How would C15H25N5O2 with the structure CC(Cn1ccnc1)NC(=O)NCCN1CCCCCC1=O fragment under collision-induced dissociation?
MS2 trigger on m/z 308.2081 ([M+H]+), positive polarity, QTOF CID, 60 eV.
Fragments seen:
+++ [above 30% of base peak]: 140.108 [C8H14NO+]
++ [5-30%]: 112.112 [C7H14N+], 98.060 [C5H8NO+], 69.070 [C5H9+]
+ [below 5%]: 96.080 [C6H10N+], 85.052
